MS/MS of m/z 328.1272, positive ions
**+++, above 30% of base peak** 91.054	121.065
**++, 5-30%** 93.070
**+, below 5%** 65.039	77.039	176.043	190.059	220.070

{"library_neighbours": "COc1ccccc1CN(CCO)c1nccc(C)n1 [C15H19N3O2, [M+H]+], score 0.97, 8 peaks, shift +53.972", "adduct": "[M+H]+", "neutral_mass": "327.1195", "candidate_formulas": "C15H16F3N3O2 (+1.4 ppm), C12H20ClF6N (+3.3 ppm), C8H13F4N9O (+6.1 ppm); 51 CHNOPSFCl formulas within 10 ppm", "formula": "C15H16F3N3O2", "fragments": "121.065 C8H9O+, 93.070 C7H9+, 91.054 C7H7+, 65.039 C5H5+", "diagnostic_ions": "91.054 = benzyl/tropylium", "smiles": "COc1ccccc1CN(CCO)c1nccc(C(F)(F)F)n1", "instrument": "Bruker timsTOF Pro 2", "collision_energy": "20/40/60 eV combined", "ccs": "168.1"}
